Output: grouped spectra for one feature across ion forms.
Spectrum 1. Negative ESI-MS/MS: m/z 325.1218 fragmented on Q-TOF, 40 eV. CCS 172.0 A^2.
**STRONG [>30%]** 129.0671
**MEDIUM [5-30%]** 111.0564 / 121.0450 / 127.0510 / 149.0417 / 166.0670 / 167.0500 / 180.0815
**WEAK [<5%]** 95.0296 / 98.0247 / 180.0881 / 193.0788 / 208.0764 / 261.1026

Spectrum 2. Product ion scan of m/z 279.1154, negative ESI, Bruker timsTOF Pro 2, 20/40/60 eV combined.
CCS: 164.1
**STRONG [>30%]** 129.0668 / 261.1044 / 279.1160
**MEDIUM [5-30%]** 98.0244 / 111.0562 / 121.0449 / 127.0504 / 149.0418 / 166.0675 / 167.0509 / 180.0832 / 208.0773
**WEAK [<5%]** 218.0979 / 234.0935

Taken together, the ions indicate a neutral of 280.1236 from 325.1218 as [M+HCOO]-, 280.1227 from 279.1154 as [M-H]-.
Q: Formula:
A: C14H17FN2O3
Q: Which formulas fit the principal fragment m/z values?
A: from the [M-H]- precursor, 261.1044 C14H14FN2O2-, 180.0832 C10H11FNO-, 166.0675 C9H9FNO-, 129.0668 C5H9N2O2-, 111.0562 C5H7N2O-
Q: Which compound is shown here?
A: (2S,4R)-1-[3-(4-fluorophenyl)propanoyl]-4-hydroxypyrrolidine-2-carboxamide
Q: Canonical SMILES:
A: NC(=O)C1CC(O)CN1C(=O)CCc1ccc(F)cc1
